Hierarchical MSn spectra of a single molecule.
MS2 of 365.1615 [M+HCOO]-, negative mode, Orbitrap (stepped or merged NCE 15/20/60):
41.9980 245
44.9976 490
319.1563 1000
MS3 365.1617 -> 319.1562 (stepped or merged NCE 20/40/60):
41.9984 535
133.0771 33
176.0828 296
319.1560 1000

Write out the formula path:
C20H21N4O3- -(CH2O2)-> C19H19N4O-
Question: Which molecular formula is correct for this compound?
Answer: C19H20N4O
Question: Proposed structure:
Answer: C(=O)(NCCc1c[nH]c2ccccc12)c1ncnc2c1CCCC2
